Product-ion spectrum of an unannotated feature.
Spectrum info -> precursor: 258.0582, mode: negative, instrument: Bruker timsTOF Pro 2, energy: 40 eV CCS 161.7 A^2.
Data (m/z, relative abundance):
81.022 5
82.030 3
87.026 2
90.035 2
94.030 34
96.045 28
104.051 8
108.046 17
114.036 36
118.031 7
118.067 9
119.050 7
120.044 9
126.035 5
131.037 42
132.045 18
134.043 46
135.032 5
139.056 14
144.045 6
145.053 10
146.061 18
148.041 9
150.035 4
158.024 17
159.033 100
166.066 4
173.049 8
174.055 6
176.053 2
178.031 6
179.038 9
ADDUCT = [M-H]-
NEUTRAL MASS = 259.0656
PRECURSOR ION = C11H10F2NO4-
FRAGMENTS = 159.033 C9H5NO2-; 146.061 C9H8NO-; 134.043 C5H6F2NO-; 132.045 C8H6NO-; 131.037 C8H5NO-; 114.036 C5H5FNO-; 96.045 C5H6NO-; 94.030 C5H4NO-
FORMULA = C11H11F2NO4
RDBE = 6
GROUPS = carboxylic acid, amide, furan
SMILES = o1c(CNC(=O)C2(C)CC2(F)F)ccc1C(=O)O
